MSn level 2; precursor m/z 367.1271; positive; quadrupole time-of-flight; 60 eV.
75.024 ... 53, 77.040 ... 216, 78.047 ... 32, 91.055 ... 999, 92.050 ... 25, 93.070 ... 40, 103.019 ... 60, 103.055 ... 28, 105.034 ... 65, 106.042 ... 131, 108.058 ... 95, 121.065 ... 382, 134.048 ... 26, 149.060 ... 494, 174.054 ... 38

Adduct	[M+H]+
Neutral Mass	366.1191
Formula	C18H17F3N2O3
Fragments	174.054 C8H7F3N+, 105.034 C7H5O+, 93.070 C7H9+
Smiles	COc1cc(C(=O)Nc2cccc(C(=O)NCC(F)(F)F)c2)ccc1C
